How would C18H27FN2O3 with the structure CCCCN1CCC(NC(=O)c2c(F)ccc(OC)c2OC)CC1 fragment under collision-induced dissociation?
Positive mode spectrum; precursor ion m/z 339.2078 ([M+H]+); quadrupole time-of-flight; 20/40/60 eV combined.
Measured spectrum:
98.097 10 C6H12N+
139.020 11 C7H4FO2+
140.028 14 C7H5FO2+
140.144 29 C9H18N+
168.023 9
183.046 40 C9H8FO3+
339.209 100 C18H28FN2O3+
